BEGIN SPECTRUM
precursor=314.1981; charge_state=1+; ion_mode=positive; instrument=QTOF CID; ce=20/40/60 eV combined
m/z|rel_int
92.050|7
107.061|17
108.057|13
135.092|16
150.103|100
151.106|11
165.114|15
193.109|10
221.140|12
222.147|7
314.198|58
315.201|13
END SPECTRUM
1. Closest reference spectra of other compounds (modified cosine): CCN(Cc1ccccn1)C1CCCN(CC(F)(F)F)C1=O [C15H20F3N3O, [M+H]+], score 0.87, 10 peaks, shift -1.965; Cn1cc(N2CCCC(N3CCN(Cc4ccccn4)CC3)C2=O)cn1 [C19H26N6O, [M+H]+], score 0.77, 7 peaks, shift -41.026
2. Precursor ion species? [M+H]+
3. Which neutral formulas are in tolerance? C17H23N5O (+1.8 ppm), C16H28ClN3O (-4.0 ppm), C13H29ClFN3O2 (-7.7 ppm), C11H28ClN5O3 (+8.8 ppm); 17 CHNOPSFCl formulas within 10 ppm
4. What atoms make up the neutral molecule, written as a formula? C17H23N5O
5. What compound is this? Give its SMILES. CCN(Cc1ccccn1)C1CCCN(c2cnn(C)c2)C1=O
